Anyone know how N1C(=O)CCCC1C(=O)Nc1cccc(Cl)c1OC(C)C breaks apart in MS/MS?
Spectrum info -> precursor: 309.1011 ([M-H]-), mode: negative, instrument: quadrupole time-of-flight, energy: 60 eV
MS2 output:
>30%: 167.9859 [C7H3ClNO2-]
5-30%: 132.0092 [C7H2NO2-], 142.0062 [C6H5ClNO-]
<5%: 76.0204
CCS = 171.7
